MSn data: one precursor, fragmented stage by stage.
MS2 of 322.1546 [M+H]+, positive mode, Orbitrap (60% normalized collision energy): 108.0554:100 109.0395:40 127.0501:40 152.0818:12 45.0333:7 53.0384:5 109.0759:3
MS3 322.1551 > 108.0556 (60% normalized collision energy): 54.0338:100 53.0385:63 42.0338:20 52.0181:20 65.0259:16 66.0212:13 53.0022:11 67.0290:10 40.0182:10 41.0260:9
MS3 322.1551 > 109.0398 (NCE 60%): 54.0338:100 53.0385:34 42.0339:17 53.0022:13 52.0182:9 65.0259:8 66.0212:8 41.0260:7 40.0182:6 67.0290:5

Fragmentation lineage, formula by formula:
C19H20N3O2+ -(C14H14O2)-> C5H6N3+
C19H20N3O2+ -(C14H15NO)-> C5H5N2O+
- Formula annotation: C19H19N3O2
- Which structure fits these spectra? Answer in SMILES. Cc1cc(C(=O)NCCOc2ccccc2-c2ccccc2)n[nH]1
